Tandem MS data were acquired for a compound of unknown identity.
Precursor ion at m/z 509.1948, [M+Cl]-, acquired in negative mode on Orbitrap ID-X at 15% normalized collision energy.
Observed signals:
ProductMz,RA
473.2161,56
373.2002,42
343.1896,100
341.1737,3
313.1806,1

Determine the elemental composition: C26H34O8. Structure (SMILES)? CC1CC2C(C(O)CC3(C)C2CCC3(O)C(=O)COC(=O)CCC(=O)O)C2(C)C=CC(=O)C=C12. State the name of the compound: Methylprednisolone hemisuccinate.
